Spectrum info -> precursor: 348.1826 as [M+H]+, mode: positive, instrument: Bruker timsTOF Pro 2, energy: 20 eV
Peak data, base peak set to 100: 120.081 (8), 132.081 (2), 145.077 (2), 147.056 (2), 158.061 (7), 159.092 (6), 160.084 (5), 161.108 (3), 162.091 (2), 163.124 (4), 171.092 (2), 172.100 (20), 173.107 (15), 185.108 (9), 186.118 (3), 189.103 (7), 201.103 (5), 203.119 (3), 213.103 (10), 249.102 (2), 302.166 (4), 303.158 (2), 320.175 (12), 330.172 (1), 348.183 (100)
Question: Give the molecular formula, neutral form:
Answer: C20H21N5O
Question: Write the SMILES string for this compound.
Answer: Cc1cccc(-n2cc(C(=O)Nc3ccccc3N3CCCC3)nn2)c1
